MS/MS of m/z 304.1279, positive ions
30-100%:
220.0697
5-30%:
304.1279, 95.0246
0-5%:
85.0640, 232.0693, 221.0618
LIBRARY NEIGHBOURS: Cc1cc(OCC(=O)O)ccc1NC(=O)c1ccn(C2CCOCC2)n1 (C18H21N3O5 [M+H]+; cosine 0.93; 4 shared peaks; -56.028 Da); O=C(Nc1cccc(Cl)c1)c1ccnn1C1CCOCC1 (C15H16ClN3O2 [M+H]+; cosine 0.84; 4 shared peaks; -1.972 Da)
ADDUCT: [M+H]+
NEUTRAL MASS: 303.1195
CANDIDATE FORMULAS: C15H20ClF2NO (+1.6 ppm), C13H16F3N3O2 (+3.8 ppm), C8H23ClN5O3P (-6.9 ppm), C12H24ClF2NOS (-9.6 ppm); 35 CHNOPSFCl formulas within 10 ppm
FORMULA: C13H16F3N3O2
PRECURSOR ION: C13H17F3N3O2+
SMILES: O=C(c1ccnn1C1CCOCC1)N1CCC1C(F)(F)F
INSTRUMENT: Bruker timsTOF Pro 2
COLLISION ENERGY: 20 eV
CCS: 159.4
